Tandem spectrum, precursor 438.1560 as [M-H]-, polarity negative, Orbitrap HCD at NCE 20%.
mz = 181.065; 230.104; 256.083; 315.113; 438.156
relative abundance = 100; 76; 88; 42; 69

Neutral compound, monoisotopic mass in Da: 439.1644. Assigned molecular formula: C25H21N5O3. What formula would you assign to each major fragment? 256.083 C12H10N5O2-, 230.104 C11H12N5O-, 181.065 C13H9O-. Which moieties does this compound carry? amide, benzene ring, pyrazole, pyrimidine. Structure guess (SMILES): Cc1cc(NC(=O)C2c3ccccc3Oc3ccccc32)n(-c2nc(=O)c3c([nH]2)CCC3)n1.
